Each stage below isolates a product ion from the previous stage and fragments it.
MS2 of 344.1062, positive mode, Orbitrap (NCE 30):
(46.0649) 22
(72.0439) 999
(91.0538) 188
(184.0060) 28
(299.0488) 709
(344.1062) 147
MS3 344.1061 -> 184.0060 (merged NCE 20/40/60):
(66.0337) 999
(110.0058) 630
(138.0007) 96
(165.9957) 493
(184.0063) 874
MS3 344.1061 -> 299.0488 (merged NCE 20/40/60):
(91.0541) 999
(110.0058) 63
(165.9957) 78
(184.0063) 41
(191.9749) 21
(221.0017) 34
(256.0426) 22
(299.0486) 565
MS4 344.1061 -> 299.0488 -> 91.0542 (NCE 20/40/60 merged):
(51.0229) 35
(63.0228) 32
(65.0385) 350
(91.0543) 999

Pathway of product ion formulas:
C17H18N3O3S+ -(C2H7N)-> C15H11N2O3S+ -(C8H4N2O3S)-> C7H7+
1. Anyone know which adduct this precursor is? [M+H]+
2. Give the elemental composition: C17H17N3O3S
3. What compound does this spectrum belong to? 3-benzyl-N,N,5-trimethyl-2,4-dioxo-1,2,3,4-tetrahydrothieno[2,3-d]pyrimidine-6-carboxamide
4. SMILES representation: c1(=O)[nH]c2sc(C(=O)N(C)C)c(C)c2c(=O)n1Cc1ccccc1
